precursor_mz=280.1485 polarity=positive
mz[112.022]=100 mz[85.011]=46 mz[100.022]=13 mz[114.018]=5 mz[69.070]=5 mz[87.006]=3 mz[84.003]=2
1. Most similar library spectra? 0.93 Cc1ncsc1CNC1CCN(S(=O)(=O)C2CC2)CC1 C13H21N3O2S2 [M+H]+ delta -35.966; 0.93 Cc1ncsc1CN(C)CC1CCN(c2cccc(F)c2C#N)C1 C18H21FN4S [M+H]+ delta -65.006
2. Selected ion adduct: [M+H]+
3. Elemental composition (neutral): C14H21N3OS
4. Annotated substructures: urea, thiazole
5. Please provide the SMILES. CC(C1CC1)N(C(=O)NCCc1cscn1)C1CC1
6. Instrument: Bruker timsTOF Pro 2
7. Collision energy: 60 eV
8. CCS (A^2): 165.2
